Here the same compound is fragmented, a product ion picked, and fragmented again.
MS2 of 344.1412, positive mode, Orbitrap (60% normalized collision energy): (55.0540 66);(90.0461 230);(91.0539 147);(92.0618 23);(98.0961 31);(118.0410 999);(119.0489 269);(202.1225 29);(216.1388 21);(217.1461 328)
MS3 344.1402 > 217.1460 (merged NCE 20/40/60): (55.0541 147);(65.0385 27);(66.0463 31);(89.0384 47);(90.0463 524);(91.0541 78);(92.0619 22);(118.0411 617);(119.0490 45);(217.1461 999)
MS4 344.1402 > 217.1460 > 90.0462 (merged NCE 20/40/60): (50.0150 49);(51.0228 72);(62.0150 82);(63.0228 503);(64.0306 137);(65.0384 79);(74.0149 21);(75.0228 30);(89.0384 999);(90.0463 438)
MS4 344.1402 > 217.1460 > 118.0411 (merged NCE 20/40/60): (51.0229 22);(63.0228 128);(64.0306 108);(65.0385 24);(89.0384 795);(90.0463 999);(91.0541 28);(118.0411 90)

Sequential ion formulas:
C20H23ClNO2+ -(C6H4ClO)-> C14H19NO+ -(C7H13NO)-> C7H6+
C20H23ClNO2+ -(C6H4ClO)-> C14H19NO+ -(C6H13N)-> C8H6O+
Question: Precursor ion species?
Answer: [M+H]+
Question: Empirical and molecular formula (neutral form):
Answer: C20H22ClNO2
Question: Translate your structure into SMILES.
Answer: CC1CCCCN1C(=O)c1cccc(COc2ccccc2Cl)c1
